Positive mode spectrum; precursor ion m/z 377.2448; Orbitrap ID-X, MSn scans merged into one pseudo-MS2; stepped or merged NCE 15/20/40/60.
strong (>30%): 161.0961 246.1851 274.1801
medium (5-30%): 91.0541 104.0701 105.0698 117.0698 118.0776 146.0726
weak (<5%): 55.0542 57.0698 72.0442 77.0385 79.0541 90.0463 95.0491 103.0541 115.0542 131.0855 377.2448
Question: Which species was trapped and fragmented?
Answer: [M+H]+
Question: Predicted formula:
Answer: C21H32N2O4
Question: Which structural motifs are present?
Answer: ester; amide; methoxy; benzene ring
Question: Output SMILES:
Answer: COC(=O)CCNC(=O)C(CC(C)C)NC(=O)c1ccc(C(C)(C)C)cc1
